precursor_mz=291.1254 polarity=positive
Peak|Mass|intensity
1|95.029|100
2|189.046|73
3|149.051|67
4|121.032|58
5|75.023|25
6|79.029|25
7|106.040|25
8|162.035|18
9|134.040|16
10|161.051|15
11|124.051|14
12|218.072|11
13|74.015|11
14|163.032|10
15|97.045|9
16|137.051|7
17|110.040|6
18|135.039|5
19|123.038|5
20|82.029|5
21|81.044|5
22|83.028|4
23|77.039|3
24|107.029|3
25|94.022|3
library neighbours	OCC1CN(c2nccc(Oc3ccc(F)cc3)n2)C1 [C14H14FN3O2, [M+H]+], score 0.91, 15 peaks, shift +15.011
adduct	[M+H]+
neutral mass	290.1179
candidate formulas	C14H15FN4O2 (+0.8 ppm), C15H19N2O2P (-1.0 ppm), C16H19ClN2O (-1.6 ppm), C12H14F4N4 (+9.2 ppm); 32 CHNOPSFCl formulas within 10 ppm
formula	C14H15FN4O2
fragments	189.046 C10H6FN2O+; 106.040 C5H4N3+; 95.029 C6H4F+; 79.029 C4H3N2+; 75.023 C6H3+
groups	amide; benzene ring; pyrimidine; aryl fluoride
smiles	CCNC(=O)CNc1nccc(Oc2ccc(F)cc2)n1
name	N-ethyl-2-{[4-(4-fluorophenoxy)pyrimidin-2-yl]amino}acetamide
instrument	Bruker timsTOF Pro 2
collision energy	60 eV
ccs	170.5
